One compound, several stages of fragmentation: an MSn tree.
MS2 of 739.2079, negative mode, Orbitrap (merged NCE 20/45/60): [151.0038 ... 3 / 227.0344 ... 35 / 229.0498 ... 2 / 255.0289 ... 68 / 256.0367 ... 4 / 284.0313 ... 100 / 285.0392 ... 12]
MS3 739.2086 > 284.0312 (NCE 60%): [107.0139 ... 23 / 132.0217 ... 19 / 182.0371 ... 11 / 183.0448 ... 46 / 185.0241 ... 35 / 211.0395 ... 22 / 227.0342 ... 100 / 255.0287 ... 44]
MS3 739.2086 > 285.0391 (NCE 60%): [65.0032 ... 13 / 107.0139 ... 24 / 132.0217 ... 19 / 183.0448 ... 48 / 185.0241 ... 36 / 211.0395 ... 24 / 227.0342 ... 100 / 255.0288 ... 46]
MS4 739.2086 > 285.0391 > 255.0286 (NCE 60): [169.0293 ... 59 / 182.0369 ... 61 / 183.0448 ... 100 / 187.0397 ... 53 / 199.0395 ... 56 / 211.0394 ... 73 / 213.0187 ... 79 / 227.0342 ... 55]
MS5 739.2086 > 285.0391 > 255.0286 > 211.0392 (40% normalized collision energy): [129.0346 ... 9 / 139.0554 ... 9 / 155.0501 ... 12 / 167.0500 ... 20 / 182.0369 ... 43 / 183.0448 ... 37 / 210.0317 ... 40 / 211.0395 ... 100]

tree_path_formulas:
C33H39O19- -(C18H31O13)-> C15H8O6-
C33H39O19- -(C18H30O13)-> C15H9O6- -(CH2O)-> C14H7O5- -(CO2)-> C13H7O3-
Precursor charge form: [M-H]-
Deduce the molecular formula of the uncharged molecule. C33H40O19
Pathway, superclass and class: Shikimates and Phenylpropanoids; Flavonoids; Flavonols
2D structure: CC1OC(OCC2OC(Oc3c(-c4ccc(O)cc4)oc4cc(O)cc(O)c4c3=O)C(OC3OC(C)C(O)C(O)C3O)C(O)C2O)C(O)C(O)C1O
Proposed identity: Clitorin
Known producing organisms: Lysimachia nummularia, Lysimachia fortunei, Lysimachia christinae, Ginkgo biloba and 10 more
